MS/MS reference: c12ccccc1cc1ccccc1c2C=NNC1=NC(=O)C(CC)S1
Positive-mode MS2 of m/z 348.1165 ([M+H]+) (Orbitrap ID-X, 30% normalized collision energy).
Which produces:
mass	norm. int.	Ion
56.0495	7
69.0334	7	C4H5O+
102.0120	6	C2H4N3S+
115.0324	6	C4H7N2S+
142.0434	30	C5H8N3S+
145.0430	26	C5H9N2OS+
170.0383	41	C6H8N3OS+
204.0809	100	C15H10N+
